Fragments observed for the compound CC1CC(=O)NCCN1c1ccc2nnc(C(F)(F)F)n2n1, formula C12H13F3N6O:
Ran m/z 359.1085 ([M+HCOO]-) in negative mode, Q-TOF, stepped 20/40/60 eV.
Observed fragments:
large, over 30%: 202.0349, 257.0751, 313.1017. medium, 5 to 30%: 92.0490, 149.0197, 187.0252, 202.0262, 273.0709, 314.0950, 315.1169. small, up to 5%: 107.0383.
CCS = 176.3
